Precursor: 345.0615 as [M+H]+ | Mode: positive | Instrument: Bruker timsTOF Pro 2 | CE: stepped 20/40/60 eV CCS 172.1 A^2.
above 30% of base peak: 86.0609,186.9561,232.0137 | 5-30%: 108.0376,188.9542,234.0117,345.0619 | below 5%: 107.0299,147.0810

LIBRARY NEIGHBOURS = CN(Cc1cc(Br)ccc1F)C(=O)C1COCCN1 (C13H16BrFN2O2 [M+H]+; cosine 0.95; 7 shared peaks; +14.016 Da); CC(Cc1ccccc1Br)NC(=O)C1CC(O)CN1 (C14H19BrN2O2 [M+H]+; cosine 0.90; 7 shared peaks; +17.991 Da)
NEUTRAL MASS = 344.0536
FORMULA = C14H18BrFN2O2
SMILES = CCN(Cc1cc(Br)ccc1F)C(=O)C1COCCN1
